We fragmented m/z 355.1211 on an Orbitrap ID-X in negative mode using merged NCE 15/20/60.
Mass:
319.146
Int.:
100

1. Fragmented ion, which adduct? [M+Cl]-
2. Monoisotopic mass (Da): 320.1518
3. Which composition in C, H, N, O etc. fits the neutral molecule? C12H24N4O4S
4. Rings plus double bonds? 3
5. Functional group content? carboxylic acid; tertiary amine; sulfonamide; piperazine
6. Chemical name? 2-{4-[(4-methylpiperazin-1-yl)sulfonyl]piperazin-1-yl}propanoic acid
7. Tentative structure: CC(C(=O)O)N1CCN(S(=O)(=O)N2CCN(C)CC2)CC1
